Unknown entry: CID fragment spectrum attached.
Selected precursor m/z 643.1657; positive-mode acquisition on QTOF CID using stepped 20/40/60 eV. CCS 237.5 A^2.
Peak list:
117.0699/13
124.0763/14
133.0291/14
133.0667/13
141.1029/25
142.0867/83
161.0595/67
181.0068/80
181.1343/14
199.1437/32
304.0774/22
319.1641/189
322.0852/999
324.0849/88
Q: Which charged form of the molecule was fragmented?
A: [2M+H]+
Q: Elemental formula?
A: C14H15N3O4S
Q: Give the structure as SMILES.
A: O=C(O)C1CC2CCC1N2S(=O)(=O)c1c[nH]c2ncccc12
